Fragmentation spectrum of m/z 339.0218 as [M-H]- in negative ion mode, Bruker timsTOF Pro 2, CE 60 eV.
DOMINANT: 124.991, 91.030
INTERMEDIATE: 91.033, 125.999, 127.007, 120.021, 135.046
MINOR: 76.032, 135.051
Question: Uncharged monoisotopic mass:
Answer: 340.0285
Question: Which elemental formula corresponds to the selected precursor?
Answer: C14H12ClN2O4S-
Question: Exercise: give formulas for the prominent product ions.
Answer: 125.999 C5H3ClN2-, 124.991 C5H2ClN2-, 91.030 C5H3N2-
Question: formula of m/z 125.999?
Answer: C5H3ClN2-
Question: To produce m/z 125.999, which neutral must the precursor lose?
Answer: C9H9O4S
Question: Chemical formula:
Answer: C14H13ClN2O4S
Question: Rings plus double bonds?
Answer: 9
Question: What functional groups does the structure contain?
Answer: ester, methoxy, aniline nitrogen, sulfonamide, benzene ring, pyridine, aryl chloride
Question: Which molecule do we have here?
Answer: methyl 4-{[(3-chloropyridin-2-yl)sulfamoyl]methyl}benzoate
Question: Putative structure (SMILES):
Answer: COC(=O)c1ccc(CS(=O)(=O)Nc2ncccc2Cl)cc1
